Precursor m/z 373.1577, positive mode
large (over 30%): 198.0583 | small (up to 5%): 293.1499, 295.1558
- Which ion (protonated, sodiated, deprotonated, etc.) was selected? [M+H]+
- Formula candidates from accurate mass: C12H28N4O5S2 (+0.8 ppm), C20H24N2O3S (-0.9 ppm), C28H20O (-2.7 ppm); 45 CHNOPSFCl formulas within 5 ppm
- Determine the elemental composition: C20H24N2O3S
- Assign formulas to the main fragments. 198.0583 C9H12NO2S+
- What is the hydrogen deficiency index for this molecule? 10
- Which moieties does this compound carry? sulfone, urea, benzene ring
- Proposed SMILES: c1cccc(CCC(C)NC(=O)N2CCS(=O)(=O)c3ccccc3C2)c1
- Instrument: Orbitrap ID-X
- Collision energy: NCE 20
